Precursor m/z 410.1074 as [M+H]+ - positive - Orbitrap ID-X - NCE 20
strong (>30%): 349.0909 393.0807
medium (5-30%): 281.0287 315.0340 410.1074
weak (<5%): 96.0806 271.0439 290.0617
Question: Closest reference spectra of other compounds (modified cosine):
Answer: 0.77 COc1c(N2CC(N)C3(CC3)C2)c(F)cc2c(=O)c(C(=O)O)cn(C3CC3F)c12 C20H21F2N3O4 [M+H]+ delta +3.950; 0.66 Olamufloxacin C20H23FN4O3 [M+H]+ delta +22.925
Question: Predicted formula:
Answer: C19H18ClF2N3O3
Question: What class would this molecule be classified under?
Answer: Organoheterocyclic compounds > Quinolines and derivatives > Quinoline carboxylic acids
Question: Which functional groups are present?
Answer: carboxylic acid, primary amine, aniline nitrogen, benzene ring, pyridine, pyrrolidine, aryl fluoride
Question: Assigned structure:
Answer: NC1CN(c2c(F)cc3c(=O)c(C(=O)O)cn(C4CC4F)c3c2Cl)CC12CC2
Question: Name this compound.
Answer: Sitafloxacin
